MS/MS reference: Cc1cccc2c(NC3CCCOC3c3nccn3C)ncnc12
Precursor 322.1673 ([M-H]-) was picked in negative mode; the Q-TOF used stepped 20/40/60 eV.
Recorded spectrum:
131.0627 19
141.0443 28
158.0722 100
322.1702 62
